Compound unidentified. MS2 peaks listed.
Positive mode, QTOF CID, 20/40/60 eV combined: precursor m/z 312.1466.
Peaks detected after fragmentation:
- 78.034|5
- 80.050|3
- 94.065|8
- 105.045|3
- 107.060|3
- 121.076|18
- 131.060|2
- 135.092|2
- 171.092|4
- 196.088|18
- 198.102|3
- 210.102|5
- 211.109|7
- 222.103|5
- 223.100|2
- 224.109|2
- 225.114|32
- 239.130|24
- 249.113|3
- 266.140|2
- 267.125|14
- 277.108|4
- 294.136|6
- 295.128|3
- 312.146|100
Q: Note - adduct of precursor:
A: [M+H]+
Q: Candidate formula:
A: C16H17N5O2
Q: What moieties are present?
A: amide; alcohol; pyridine; pyrimidine
Q: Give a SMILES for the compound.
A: NC(=O)C1(O)CN(c2nc(-c3ccccn3)nc3c2CCC3)C1
